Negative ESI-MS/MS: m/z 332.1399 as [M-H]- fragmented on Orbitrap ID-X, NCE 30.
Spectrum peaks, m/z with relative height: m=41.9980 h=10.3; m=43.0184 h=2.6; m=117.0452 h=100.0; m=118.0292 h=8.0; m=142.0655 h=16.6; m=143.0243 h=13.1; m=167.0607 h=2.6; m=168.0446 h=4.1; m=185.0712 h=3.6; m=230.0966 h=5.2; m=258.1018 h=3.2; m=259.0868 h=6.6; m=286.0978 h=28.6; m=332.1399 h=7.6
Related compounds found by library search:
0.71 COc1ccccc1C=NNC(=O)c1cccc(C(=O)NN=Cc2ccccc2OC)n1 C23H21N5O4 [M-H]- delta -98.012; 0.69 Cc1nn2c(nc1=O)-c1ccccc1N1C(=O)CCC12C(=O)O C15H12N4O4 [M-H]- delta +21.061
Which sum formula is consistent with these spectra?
C20H19N3O2
Assign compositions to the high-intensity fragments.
286.0978 C18H12N3O-; 142.0655 C10H8N-; 117.0452 C7H5N2-
How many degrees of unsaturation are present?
13
Compound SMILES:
CCOc1ccccc1C=NNC(=O)c1cc2ccccc2nc1C
